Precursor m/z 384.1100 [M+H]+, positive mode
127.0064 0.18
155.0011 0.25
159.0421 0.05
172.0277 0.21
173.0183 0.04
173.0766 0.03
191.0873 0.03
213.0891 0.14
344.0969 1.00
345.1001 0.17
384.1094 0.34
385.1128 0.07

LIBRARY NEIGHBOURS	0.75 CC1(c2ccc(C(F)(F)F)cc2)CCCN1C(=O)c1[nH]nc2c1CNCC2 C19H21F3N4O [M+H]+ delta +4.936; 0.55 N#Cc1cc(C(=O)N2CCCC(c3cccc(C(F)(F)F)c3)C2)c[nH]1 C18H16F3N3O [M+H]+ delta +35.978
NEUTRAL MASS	383.1012
FORMULA	C18H17ClF3N3O
PRECURSOR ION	C18H18ClF3N3O+
FRAGMENTS	344.0969 C18H16ClFN3O+; 213.0891 C12H12F3+; 172.0277 C6H7ClN3O+; 159.0421 C8H6F3+; 155.0011 C6H4ClN2O+
SMILES	Cc1ncc(Cl)c(C(=O)NC2CCCC2c2ccccc2C(F)(F)F)n1
NAME	5-chloro-2-methyl-N-{2-[2-(trifluoromethyl)phenyl]cyclopentyl}pyrimidine-4-carboxamide
INSTRUMENT	Bruker timsTOF Pro 2
COLLISION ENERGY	20 eV
